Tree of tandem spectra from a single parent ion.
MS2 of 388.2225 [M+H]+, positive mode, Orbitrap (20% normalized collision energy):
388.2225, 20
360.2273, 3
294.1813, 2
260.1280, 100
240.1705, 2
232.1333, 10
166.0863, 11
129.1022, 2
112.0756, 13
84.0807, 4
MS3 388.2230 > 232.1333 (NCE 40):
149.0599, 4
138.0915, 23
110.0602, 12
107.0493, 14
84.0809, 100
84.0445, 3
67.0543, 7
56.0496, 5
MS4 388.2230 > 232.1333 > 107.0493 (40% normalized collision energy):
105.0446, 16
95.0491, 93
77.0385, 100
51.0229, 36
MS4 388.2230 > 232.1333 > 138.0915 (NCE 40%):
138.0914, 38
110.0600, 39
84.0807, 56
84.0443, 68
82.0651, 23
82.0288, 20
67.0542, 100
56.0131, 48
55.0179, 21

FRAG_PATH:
C21H30N3O4+ -(C7H12N2O2)-> C14H18NO2+ -(C7H11NO)-> C7H7O+
C21H30N3O4+ -(C7H12N2O2)-> C14H18NO2+ -(C6H6O)-> C8H12NO+
Formula	C21H29N3O4
Smiles	CC1(C)C(=O)NCCN1C(=O)C1CCCN(C(=O)CCOc2ccccc2)C1
